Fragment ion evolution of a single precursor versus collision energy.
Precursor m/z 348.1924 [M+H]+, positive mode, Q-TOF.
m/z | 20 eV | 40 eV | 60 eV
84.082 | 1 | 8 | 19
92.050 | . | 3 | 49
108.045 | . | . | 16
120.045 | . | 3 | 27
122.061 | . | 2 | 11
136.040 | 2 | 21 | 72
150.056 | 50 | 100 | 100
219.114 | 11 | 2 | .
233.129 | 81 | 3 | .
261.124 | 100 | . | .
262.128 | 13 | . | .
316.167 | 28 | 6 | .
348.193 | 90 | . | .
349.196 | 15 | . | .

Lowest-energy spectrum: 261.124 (C14H17N2O3+) on top. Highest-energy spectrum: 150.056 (C8H8NO2+) on top.
Which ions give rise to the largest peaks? 316.167 C17H22N3O3+, 261.124 C14H17N2O3+, 233.129 C13H17N2O2+, 219.114 C12H15N2O2+, 150.056 C8H8NO2+, 136.040 C7H6NO2+, 122.061 C7H8NO+, 120.045 C7H6NO+. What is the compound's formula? C18H25N3O4. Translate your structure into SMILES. COc1nc(C)ccc1C(=O)N1CCCCC1C(=O)N1CCOCC1. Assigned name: 4-[1-(2-methoxy-6-methylpyridine-3-carbonyl)piperidine-2-carbonyl]morpholine.
